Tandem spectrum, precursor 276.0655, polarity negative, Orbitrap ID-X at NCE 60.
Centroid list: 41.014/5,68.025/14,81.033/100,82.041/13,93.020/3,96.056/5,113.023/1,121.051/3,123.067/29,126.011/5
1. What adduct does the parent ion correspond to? [M-H]-
2. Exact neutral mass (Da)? 277.0730
3. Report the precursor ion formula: C12H11ClN5O-
4. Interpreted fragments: 126.011 C6H5ClN-, 123.067 C5H7N4-, 96.056 C4H6N3-, 82.041 C3H4N3-, 81.033 C3H3N3-, 68.025 C2H2N3-, 41.014 CHN2-
5. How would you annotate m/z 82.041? C3H4N3-
6. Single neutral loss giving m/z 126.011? C6H6N4O
7. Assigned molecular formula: C12H12ClN5O
8. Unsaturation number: 9
9. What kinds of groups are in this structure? urea, benzene ring, aryl chloride
10. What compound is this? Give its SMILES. O=C(Nc1ccccc1Cl)N1CCn2cnnc2C1
